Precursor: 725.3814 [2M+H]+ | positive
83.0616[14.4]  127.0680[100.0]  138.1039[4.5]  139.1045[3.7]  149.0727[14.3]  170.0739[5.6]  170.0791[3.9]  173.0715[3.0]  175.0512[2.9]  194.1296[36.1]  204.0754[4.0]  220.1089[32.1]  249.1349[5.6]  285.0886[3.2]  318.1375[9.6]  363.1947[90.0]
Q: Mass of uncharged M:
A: 362.1867
Q: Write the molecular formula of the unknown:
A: C17H23FN6O2
Q: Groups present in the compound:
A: amide; lactam; imidazole; pyrazole
Q: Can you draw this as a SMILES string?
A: CCN1C(=O)CC(C(=O)NCc2cnn(CCF)c2)C1c1nccn1C
Q: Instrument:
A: Bruker timsTOF Pro 2
Q: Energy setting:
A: 60 eV
Q: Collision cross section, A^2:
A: 254.0
